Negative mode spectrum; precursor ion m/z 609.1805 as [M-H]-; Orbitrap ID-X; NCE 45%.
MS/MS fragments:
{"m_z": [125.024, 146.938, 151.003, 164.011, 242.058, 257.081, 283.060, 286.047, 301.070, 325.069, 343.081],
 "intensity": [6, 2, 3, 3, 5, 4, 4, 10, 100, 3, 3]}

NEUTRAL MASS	610.1898
FRAGMENTS	343.081 C18H15O7-; 301.070 C16H13O6-; 286.047 C15H10O6-; 283.060 C16H11O5-; 257.081 C15H13O4-; 242.058 C14H10O4-; 164.011 C8H4O4-; 125.024 C6H5O3-
FORMULA	C28H34O15
RDBE	12
GROUPS	ketone, phenol, alcohol, methoxy, glycoside, benzene ring
SMILES	COc1ccc(C2CC(=O)c3c(O)cc(OC4OC(CO)C(O)C(O)C4OC4OC(C)C(O)C(O)C4O)cc3O2)cc1O
NAME	Neohesperidin
MAIN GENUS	Citrus
